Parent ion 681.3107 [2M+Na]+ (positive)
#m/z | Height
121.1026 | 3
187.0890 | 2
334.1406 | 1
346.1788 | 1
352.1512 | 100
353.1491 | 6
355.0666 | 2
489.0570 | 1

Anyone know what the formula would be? C15H19N7O2
Formula, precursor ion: C30H38N14NaO4+
Structure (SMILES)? c12cnn(C(C)C)c1ncn(CC(=O)Nc1cc(C)nn1C)c2=O
Which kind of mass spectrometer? Bruker timsTOF Pro 2
Collision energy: stepped 20/40/60 eV
CCS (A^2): 259.4
